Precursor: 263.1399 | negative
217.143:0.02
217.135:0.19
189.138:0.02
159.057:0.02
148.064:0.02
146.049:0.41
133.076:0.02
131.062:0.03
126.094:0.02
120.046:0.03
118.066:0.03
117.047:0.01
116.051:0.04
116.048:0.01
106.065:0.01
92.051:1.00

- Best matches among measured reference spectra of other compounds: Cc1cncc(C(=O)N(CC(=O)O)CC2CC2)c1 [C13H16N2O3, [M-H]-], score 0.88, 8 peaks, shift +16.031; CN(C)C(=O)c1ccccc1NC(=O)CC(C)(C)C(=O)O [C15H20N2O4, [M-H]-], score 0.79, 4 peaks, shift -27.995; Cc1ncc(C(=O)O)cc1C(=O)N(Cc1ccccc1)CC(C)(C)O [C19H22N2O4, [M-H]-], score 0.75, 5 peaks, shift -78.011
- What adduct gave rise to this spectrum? [M-H]-
- Molecular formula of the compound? C14H20N2O3
- Major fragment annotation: 217.135 C13H17N2O-, 146.049 C8H6N2O-, 92.051 C6H6N-
- How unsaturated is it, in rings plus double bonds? 6
- SMILES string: Cc1ccc(C(=O)N(CC(=O)O)CC(C)(C)C)cn1
- Which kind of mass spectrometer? Bruker timsTOF Pro 2
- Which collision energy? 40 eV
- CCS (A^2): 167.6
